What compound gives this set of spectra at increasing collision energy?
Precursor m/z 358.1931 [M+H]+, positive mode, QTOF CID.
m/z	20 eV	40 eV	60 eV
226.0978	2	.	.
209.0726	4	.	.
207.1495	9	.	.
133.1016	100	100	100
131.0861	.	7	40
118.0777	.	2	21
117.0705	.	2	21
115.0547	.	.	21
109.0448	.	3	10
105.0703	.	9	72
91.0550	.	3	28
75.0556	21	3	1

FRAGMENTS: 133.1016 C10H13+, 131.0861 C10H11+, 115.0547 C9H7+, 109.0448 C7H6F+, 105.0703 C8H9+, 75.0556 C2H7N2O+
FORMULA: C20H24FN3O2
SMILES: c1cc(CNC(=O)NCC(=O)NC(C)c2cc(C)ccc2C)ccc1F
